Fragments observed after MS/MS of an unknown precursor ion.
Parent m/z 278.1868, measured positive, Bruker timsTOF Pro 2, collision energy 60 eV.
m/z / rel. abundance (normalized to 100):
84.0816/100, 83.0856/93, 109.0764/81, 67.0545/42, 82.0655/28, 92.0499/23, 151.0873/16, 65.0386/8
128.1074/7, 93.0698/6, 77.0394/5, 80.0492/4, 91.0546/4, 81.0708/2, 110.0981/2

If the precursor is [M+H]+, then M = 278.1868 - 1.0073 = 277.1795 Da.
Within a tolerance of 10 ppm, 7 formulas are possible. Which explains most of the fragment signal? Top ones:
C8H23N9S -0.7 ppm, 89%
C15H23N3O2 +1.8 ppm, 100%
C13H28NO3P -4.2 ppm, 88%
C8H20FN9O +7.4 ppm, 89%
Note: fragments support C15H23N3O2 best. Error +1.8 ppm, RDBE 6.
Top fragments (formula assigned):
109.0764 C6H9N2+, loss of C9H15NO2
84.0816 C5H10N+, loss of C10H14N2O2
83.0856 C6H11+, loss of C9H13N3O2
82.0655 C5H8N+, loss of C10H16N2O2
67.0545 C5H7+, loss of C10H17N3O2
Cleaved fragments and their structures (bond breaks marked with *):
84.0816 *NC1(*)CCCC1
83.0856 *C1CCCCC1
82.0655 *NC1(*)CCCC1
67.0545 *C1(*)CCCC1
Final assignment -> N-[1-(5-methyl-1,2,4-oxadiazol-3-yl)cyclopentyl]cyclohexanecarboxamide, C15H23N3O2, Cc1nc(C2(NC(=O)C3CCCCC3)CCCC2)no1
